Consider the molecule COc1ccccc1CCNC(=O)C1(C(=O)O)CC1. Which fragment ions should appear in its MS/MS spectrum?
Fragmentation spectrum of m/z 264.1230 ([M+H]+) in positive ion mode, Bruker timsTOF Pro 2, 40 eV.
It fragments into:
strong (>30%): 105.0703 135.0810
medium (5-30%): 77.0389 79.0546 91.0545 95.0129 97.0287 103.0546 113.0240 120.0578 178.0876
weak (<5%): 69.0334
